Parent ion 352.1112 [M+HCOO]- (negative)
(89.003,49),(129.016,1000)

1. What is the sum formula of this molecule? C15H15F2N3O2
2. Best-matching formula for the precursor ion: C16H16F2N3O4-
3. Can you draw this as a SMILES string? O=C(NCCOc1ccc(F)c(F)c1)NCc1ccncc1
4. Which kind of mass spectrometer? Bruker timsTOF Pro 2
5. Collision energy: stepped 20/40/60 eV
6. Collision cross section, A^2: 183.8
